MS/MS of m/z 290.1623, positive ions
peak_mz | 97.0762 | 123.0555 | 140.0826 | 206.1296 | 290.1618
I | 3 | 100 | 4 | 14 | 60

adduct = [M+H]+
formula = C14H19N5O2
groups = amide; pyrazole
smiles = Cc1cnn(C)c1C(=O)NC1CCCC1Oc1cn[nH]c1
instrument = Bruker timsTOF Pro 2
collision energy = 20 eV
